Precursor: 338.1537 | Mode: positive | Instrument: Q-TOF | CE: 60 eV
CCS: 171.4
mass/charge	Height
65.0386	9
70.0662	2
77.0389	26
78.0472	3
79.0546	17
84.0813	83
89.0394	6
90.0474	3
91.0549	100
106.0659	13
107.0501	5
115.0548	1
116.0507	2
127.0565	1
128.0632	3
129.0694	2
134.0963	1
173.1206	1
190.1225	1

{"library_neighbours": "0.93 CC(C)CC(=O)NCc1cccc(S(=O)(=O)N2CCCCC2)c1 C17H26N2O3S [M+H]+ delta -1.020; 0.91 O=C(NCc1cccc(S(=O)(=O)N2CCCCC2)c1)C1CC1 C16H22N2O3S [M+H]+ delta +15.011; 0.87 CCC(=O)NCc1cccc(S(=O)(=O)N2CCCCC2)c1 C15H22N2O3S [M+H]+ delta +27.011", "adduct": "[M+H]+", "neutral_mass": "337.1460", "candidate_formulas": "C14H17F2N7O (+0.5 ppm), C16H23N3O3S (+1.2 ppm), C12H22F2N5O2P (-4.4 ppm), C18H24ClNO3 (+5.8 ppm), C12H23N3O8 (-6.2 ppm); 46 CHNOPSFCl formulas within 10 ppm", "formula": "C16H23N3O3S", "fragments": "106.0659 C7H8N+, 91.0549 C7H7+, 84.0813 C5H10N+, 79.0546 C6H7+, 77.0389 C6H5+", "smiles": "C=CCNC(=O)NCc1cccc(S(=O)(=O)N2CCCCC2)c1", "name": "1-{[3-(piperidine-1-sulfonyl)phenyl]methyl}-3-(prop-2-en-1-yl)urea"}
